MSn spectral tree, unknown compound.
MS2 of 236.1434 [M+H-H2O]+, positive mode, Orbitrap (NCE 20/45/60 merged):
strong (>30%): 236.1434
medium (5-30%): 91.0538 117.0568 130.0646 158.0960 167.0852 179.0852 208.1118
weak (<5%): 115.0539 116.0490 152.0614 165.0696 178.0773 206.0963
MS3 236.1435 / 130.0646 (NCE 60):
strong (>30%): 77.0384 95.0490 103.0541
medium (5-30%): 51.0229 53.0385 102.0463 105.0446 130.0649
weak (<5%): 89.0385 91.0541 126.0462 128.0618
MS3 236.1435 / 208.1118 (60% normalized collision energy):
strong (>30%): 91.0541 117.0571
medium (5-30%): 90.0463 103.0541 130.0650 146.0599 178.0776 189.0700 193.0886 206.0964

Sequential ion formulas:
C17H18N+, minus C8H10 gives C9H8N+
C17H18N+, minus C2H4 gives C15H14N+
Question: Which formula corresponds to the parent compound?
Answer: C17H19NO
Question: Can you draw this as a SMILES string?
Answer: OC(c1ccccc1)(c1ccccc1)C1CCCN1
